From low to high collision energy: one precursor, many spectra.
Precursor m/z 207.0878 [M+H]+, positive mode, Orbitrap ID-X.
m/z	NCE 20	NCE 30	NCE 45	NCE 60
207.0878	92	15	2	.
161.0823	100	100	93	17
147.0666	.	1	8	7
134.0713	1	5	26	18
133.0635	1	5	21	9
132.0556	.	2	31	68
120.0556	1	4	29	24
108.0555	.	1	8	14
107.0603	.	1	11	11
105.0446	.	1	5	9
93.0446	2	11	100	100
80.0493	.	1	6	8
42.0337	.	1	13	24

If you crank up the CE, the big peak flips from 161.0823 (C8H9N4+) to 93.0446 (C5H5N2+).
Question: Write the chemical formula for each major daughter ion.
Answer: 161.0823 C8H9N4+; 132.0556 C7H6N3+; 93.0446 C5H5N2+
Question: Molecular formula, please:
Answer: C9H10N4O2
Question: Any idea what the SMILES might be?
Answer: n1(CC(=O)O)ccc(-c2cnn(C)c2)n1
